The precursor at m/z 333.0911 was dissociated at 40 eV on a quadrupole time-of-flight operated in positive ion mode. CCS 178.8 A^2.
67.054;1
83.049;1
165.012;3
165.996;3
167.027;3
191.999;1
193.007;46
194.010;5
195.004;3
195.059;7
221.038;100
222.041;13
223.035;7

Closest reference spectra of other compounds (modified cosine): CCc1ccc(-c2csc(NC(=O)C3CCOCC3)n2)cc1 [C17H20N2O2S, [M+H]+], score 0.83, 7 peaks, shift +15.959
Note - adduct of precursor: [M+H]+
Formula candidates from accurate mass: C8H16Cl2F2N8 (-1.4 ppm), C16H16N2O4S (+2.2 ppm), C14H13FN6OS (-5.2 ppm), C8H12F4N6O4 (-5.4 ppm); 88 CHNOPSFCl formulas within 10 ppm
So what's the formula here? C16H16N2O4S
Can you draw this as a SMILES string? CCOc1ccc2nc(NC(=O)C3(C(=O)O)CC=CC3)sc2c1
What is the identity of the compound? 1-[(6-ethoxy-1,3-benzothiazol-2-yl)carbamoyl]cyclopent-3-ene-1-carboxylic acid
